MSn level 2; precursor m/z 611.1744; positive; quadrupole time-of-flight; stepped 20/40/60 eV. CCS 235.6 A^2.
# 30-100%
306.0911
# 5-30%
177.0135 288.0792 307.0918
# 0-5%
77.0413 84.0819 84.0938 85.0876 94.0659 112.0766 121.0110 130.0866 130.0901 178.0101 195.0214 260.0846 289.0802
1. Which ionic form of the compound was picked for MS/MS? [2M+H]+
2. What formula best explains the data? C14H15N3O3S
3. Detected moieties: carboxylic acid; amide; piperidine; thiophene; pyrazole
4. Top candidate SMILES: O=C(O)C1CCN(C(=O)c2cc(-c3cccs3)[nH]n2)CC1
5. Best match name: 1-[5-(thiophen-2-yl)-1H-pyrazole-3-carbonyl]piperidine-4-carboxylic acid
